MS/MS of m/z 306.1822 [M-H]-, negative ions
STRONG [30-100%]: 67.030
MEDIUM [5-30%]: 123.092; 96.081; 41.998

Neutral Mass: 307.1896
Candidate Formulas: C14H27F2N3S (+0.3 ppm), C16H25N3O3 (-0.4 ppm), C10H26N7O2P (+3.0 ppm), C13H26FN3O4 (-4.1 ppm), C9H22FN9O2 (+4.6 ppm); 7 CHNOPSFCl formulas within 5 ppm
Formula: C16H25N3O3
Precursor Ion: C16H24N3O3-
Fragments: 123.092 C7H11N2-; 67.030 C3H3N2-; 41.998 CNO-
Groups: carboxylic acid, amide, pyrazole
Smiles: CC(C)(C)n1cc(C(=O)NC2(C(=O)O)CCCCCC2)cn1
Instrument: Orbitrap ID-X
Collision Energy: 60% (normalized)
